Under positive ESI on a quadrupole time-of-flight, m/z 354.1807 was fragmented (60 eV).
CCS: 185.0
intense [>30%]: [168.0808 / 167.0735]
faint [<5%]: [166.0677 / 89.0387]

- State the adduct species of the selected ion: [M+H]+
- MONOISOTOPIC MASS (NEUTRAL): 353.1739
- Which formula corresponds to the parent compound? C20H23N3O3
- Structure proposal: COCC1(C(N)=O)CCCN1C(=O)c1cccc(Nc2ccccc2)c1
